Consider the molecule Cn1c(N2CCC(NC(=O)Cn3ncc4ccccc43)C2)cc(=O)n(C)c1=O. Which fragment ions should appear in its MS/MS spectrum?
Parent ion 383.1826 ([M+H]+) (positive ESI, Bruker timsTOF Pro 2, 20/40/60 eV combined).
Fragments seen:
strong (>30%): 383.183 [C19H23N6O3+] 208.109 [C10H14N3O2+]
medium (5-30%): 131.061 [C8H7N2+] 151.087 253.130 [C11H17N4O3+] 245.140 [C13H17N4O+]
weak (<5%): 103.055 94.066 [C6H8N+]
CCS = 186.0
